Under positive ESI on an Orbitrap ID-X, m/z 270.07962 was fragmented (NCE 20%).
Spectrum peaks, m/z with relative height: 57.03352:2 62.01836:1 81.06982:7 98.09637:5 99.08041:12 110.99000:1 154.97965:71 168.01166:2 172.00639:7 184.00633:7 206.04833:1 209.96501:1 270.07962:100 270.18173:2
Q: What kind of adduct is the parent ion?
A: [M+H]+
Q: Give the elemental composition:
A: C12H15NO4S
Q: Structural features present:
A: carboxylic acid; amide; thiophene
Q: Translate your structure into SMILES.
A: O=C(O)c1ccc(C(=O)NCC2CCCOC2)s1
